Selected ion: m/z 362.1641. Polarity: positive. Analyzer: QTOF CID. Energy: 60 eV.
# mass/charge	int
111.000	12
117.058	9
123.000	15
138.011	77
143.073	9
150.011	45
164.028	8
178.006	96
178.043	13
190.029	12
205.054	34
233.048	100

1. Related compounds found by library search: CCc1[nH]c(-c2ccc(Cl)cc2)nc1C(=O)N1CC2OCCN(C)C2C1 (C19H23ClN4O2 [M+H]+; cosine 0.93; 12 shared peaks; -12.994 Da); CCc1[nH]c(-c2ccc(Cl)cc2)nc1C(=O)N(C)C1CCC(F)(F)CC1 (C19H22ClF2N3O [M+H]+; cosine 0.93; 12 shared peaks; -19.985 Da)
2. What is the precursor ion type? [M+H]+
3. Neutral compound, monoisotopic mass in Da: 361.1557
4. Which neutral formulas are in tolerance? C16H27NO6S (+2.5 ppm), C19H24ClN3O2 (+3.1 ppm), C13H24F4N3O2P (+7.2 ppm); 68 CHNOPSFCl formulas within 10 ppm
5. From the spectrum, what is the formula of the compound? C19H24ClN3O2
6. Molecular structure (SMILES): CCc1[nH]c(-c2ccc(Cl)cc2)nc1C(=O)N1CCC(CO)CC1C
7. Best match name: [(2S,4S)-1-[2-(4-chlorophenyl)-5-ethyl-1H-imidazole-4-carbonyl]-2-methylpiperidin-4-yl]methanol
